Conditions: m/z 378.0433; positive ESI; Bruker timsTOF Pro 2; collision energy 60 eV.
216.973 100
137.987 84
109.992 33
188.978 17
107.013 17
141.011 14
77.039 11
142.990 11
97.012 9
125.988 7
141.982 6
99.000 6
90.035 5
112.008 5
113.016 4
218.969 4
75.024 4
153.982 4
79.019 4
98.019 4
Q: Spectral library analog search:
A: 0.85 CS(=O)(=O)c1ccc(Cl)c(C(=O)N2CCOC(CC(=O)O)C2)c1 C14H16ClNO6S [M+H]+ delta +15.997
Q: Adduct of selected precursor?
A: [M+H]+
Q: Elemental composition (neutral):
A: C15H12ClN5O3S
Q: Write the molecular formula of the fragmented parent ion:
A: C15H13ClN5O3S+
Q: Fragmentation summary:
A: 216.973 C8H6ClO3S+; 188.978 C7H6ClO2S+; 141.011 C7H6ClO+
Q: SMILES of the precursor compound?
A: CS(=O)(=O)c1ccc(Cl)c(C(=O)Nc2cccc(-c3nnn[nH]3)c2)c1
Q: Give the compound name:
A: 2-chloro-5-methanesulfonyl-N-[3-(1H-1,2,3,4-tetrazol-5-yl)phenyl]benzamide
